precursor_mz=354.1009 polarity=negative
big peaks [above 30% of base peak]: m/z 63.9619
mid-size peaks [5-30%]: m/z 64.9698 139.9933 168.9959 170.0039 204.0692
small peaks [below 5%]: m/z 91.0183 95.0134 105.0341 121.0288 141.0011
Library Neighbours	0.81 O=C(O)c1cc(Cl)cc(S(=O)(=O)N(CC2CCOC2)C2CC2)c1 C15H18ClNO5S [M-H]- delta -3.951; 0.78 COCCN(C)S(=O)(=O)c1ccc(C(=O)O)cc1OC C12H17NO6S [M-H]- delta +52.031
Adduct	[M-H]-
Formula	C16H21NO6S
Fragments	204.0692 C8H14NO3S-, 170.0039 C7H6O3S-, 168.9959 C7H5O3S-, 141.0011 C6H5O2S-, 139.9933 C6H4O2S-, 91.0183 C6H3O-, 64.9698 HO2S-, 63.9619 O2S-
Smiles	COc1cc(C(=O)O)ccc1S(=O)(=O)N(CC1CCOC1)C1CC1
Instrument	Orbitrap ID-X
Collision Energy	NCE 60%
